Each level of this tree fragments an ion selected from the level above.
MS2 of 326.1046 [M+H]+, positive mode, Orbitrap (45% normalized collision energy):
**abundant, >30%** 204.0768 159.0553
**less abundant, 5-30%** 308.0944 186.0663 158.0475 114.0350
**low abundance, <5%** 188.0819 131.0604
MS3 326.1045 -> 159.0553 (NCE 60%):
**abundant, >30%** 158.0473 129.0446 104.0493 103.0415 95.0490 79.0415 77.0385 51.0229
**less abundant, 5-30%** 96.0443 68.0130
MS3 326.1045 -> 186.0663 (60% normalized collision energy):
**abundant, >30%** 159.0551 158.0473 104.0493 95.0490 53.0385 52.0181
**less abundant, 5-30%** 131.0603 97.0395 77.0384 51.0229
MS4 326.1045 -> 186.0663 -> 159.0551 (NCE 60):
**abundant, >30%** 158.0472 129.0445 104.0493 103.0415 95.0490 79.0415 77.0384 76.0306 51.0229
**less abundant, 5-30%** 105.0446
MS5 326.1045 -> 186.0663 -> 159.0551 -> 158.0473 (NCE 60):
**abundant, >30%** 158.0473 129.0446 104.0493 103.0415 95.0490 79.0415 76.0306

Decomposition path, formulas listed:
C16H13FN5O2+ -(C6H5FN2O)-> C10H8N3O+ -(CHN)-> C9H7N2O+ -(H)-> C9H6N2O+
Question: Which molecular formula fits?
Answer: C16H12FN5O2
Question: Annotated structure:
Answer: Cc1cc(Oc2cncnc2)cc(C(=O)Nc2ccc(F)cn2)n1
Question: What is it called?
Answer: Auglurant
